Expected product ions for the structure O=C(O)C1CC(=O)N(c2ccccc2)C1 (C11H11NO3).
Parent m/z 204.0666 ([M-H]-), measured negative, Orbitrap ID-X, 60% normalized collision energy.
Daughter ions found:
41.998 3
44.998 5
55.018 19
67.018 26
92.050 100
99.008 24
146.061 4
